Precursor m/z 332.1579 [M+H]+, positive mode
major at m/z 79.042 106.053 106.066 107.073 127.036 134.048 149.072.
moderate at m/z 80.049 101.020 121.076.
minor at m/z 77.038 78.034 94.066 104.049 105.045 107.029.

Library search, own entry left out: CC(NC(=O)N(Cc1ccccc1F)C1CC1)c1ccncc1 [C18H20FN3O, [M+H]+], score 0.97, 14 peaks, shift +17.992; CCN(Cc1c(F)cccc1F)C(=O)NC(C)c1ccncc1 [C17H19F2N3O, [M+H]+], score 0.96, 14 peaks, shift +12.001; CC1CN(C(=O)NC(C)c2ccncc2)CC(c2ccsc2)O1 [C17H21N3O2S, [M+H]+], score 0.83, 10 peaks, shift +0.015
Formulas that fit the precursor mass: C10H26FN5O2S2 (-1.7 ppm), C18H19F2N3O (+3.0 ppm), C12H21N5O6 (+4.3 ppm), C13H28ClFNO3P (+8.1 ppm), C13H22FN5O2S (+8.5 ppm); 41 CHNOPSFCl formulas within 10 ppm
Provide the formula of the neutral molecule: C18H19F2N3O
Annotation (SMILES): N(C(=O)N(Cc1ccc(F)cc1F)C1CC1)C(C)c1ccncc1
Compound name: 3-cyclopropyl-3-[(2,4-difluorophenyl)methyl]-1-[1-(pyridin-4-yl)ethyl]urea
Instrument: Bruker timsTOF Pro 2
CE: 60 eV
Collision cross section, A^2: 178.2
